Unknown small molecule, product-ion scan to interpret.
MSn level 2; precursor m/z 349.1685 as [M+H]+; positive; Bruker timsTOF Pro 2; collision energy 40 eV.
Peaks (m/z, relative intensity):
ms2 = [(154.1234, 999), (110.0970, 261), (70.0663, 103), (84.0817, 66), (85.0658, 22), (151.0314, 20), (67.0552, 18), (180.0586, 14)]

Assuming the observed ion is [M+H]+, M is 349.1685 - 1.0073 = 348.1612 Da.
Mass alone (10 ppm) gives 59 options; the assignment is C19H25ClN2O2, error +2.2 ppm, RDBE 8.
Breaking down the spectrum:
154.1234 C9H16NO+, loss of C10H10ClNO
110.0970 C7H12N+, loss of C12H14ClNO2
84.0817 C5H10N+, loss of C14H16ClNO2
70.0663 C4H8N+, loss of C15H18ClNO2; pyrrolinium (proline/pyrrolidine immonium)
These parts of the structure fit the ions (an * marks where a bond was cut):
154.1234 *C1CCCN1C1CCOCC1
70.0663 *C1CCCN1*
The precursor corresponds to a C19H25ClN2O2 species with structure O=C(NC1CC1c1ccc(Cl)cc1)C1CCCN1C1CCOCC1.
